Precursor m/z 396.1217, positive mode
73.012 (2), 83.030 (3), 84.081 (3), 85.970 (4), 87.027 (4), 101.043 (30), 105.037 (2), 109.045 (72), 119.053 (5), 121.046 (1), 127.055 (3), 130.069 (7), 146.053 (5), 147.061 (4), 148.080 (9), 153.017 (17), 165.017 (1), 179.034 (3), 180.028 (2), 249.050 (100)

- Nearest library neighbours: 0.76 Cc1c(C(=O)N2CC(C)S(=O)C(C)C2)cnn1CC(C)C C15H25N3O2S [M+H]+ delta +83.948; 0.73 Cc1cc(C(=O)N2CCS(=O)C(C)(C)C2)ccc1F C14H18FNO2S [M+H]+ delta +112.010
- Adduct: [M+H]+
- Neutral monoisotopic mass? 395.1137
- Candidate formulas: C13H25F3NO5PS (+0.3 ppm), C15H19Cl2N9 (+1.0 ppm), C18H22FN3O2S2 (+1.7 ppm), C13H20F2N5O5P (-6.6 ppm); 154 CHNOPSFCl formulas within 10 ppm
- State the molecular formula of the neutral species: C18H22FN3O2S2
- What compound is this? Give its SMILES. N(C(=O)N1CCS(=O)CC(C)C1)c1nc(C)c(Cc2ccccc2F)s1
- Name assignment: N-{5-[(2-fluorophenyl)methyl]-4-methyl-1,3-thiazol-2-yl}-6-methyl-1-oxo-1lambda4,4-thiazepane-4-carboxamide
- Instrument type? Bruker timsTOF Pro 2
- Energy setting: 60 eV
- Collision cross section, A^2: 193.0
